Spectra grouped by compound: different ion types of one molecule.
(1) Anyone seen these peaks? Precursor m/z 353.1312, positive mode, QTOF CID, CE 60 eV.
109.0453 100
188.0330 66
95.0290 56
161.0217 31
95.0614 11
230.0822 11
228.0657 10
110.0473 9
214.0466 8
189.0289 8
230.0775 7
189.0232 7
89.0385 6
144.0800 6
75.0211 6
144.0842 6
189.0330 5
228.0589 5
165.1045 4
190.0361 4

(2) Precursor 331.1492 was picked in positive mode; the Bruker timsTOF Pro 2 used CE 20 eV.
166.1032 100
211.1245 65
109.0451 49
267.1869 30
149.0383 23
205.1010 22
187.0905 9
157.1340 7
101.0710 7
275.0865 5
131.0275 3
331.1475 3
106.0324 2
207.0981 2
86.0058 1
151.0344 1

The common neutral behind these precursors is 330.1420 from 353.1312 as [M+Na]+, 330.1419 from 331.1492 as [M+H]+.
Formula: C15H23FN2O3S
Fragments: from the [M+Na]+ precursor, 109.0453 C7H6F+; 95.0290 C6H4F+; 89.0385 C7H5+
Smiles: CCN(CC(=O)NC(C)(C)C)S(=O)(=O)Cc1cccc(F)c1
